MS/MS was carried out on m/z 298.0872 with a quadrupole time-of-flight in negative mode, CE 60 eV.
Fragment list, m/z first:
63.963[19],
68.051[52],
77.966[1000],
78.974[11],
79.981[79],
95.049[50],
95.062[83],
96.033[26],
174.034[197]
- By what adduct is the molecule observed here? [M-H]-
- Assigned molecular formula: C12H17N3O4S
- Fragment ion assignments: 174.034 C5H8N3O2S-, 95.062 C5H7N2-, 95.049 C6H7O-, 79.981 H2NO2S-, 77.966 NO2S-
- Moieties: carboxylic acid; sulfonamide; pyrrolidine; pyrazole
- Predicted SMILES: Cc1cnn(C)c1S(=O)(=O)N1CC2(C)CC1(C(=O)O)C2
